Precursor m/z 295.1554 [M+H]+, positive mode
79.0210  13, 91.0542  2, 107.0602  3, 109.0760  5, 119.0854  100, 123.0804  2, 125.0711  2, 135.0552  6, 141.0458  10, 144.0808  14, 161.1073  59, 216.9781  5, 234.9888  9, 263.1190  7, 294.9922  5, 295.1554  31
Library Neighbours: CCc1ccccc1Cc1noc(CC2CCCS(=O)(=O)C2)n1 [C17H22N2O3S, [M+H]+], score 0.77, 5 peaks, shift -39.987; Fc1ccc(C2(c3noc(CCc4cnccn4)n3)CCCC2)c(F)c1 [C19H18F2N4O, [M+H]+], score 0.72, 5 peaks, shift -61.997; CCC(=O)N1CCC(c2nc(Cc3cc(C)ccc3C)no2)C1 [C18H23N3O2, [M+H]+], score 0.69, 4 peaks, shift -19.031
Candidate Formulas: C17H18N4O (+0.2 ppm), C9H20ClFN8 (-0.8 ppm), C17H26S2 (+1.8 ppm), C16H22O5 (+4.8 ppm); 10 CHNOPSFCl formulas within 5 ppm
Formula: C17H18N4O
Fragments: 161.1073 C10H13N2+; 135.0552 C7H7N2O+; 119.0854 C9H11+; 109.0760 C6H9N2+; 107.0602 C6H7N2+
Smiles: CC(c1cnccn1)c1nc(C(C)(C)c2ccccc2)no1
Instrument: Orbitrap ID-X
Collision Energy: NCE 15%
